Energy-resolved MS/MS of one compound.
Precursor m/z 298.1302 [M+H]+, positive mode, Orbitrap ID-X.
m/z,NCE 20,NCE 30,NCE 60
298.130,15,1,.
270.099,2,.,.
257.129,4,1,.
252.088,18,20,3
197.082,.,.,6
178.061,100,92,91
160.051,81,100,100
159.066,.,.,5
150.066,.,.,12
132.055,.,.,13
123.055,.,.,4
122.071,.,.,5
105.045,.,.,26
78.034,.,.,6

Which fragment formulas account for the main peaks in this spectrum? 252.088 C13H10N5O+; 160.051 C8H6N3O+; 132.055 C7H6N3+; 105.045 C6H5N2+
Formula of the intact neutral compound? C15H15N5O2
Give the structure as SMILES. CCOc1ncccc1NC(=O)c1cnn2ccc(C)nc12
